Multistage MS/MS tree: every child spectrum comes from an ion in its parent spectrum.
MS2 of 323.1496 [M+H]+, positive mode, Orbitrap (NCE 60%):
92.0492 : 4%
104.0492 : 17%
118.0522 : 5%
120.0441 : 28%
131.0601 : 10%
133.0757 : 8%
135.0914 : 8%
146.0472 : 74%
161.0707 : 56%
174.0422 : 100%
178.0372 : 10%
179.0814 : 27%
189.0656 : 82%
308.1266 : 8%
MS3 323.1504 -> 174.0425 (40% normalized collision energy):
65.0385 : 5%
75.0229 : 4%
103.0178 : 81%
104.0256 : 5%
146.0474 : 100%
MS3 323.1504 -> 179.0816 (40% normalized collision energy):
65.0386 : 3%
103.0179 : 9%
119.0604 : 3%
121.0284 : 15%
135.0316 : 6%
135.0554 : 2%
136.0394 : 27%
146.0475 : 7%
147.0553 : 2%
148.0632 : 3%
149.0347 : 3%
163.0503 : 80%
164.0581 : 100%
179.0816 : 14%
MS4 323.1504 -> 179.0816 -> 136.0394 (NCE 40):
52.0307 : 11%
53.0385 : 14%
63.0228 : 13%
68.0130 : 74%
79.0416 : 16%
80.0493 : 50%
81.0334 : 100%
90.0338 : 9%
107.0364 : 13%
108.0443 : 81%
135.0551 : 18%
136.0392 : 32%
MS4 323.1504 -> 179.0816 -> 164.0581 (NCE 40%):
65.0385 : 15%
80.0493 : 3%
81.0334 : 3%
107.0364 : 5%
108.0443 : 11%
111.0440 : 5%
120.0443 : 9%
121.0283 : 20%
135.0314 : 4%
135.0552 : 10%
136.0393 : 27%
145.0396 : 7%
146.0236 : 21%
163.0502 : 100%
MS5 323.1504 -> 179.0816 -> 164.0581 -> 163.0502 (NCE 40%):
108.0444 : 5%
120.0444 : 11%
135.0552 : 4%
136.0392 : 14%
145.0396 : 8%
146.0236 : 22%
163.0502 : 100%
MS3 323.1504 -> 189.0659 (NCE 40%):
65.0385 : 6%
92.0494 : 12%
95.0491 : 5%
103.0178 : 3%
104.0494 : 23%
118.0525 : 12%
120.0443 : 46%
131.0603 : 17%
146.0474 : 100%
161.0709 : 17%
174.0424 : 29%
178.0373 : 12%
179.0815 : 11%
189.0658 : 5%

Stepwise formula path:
C18H19N4O2+ -(C9H13N2)-> C9H6N2O2+
C18H19N4O2+ -(C8H10N2)-> C10H9N2O2+
1. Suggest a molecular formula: C18H18N4O2
2. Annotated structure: n1c2cc(C(=O)N3CCCc4cnccc43)ccc2c(OC)n1C
